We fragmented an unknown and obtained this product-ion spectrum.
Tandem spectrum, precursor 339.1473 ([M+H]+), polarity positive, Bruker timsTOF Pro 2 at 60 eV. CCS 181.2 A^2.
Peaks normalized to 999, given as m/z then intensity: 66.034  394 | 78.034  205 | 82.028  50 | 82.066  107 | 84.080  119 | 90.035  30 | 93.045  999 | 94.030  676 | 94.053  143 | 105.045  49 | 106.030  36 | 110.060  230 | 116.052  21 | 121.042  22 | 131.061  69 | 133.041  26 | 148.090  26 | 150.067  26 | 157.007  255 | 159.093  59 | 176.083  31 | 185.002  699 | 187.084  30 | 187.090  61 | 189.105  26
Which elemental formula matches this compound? C15H22N4O3S
Groups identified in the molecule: amide, tertiary amine, sulfonamide, pyridine, piperidine, pyrrolidine
Give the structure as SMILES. NS(=O)(=O)c1cc(C(=O)N2CCCC(N3CCCC3)C2)ccn1
